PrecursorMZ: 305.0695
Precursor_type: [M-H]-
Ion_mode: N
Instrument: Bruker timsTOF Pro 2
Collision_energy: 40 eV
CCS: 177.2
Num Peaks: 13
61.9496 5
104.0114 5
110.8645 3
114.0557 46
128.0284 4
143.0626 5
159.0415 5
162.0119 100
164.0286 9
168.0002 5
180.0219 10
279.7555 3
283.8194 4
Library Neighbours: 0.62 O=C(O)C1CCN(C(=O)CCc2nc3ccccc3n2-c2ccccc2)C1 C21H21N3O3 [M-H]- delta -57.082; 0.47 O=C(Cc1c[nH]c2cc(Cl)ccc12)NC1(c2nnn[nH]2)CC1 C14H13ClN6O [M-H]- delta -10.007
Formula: C15H15ClN2O3
Name: (1r,3r)-3-[2-(5-chloro-1H-indol-3-yl)acetamido]cyclobutane-1-carboxylic acid
Smiles: C1(NC(=O)Cc2c[nH]c3ccc(Cl)cc23)CC(C(=O)O)C1
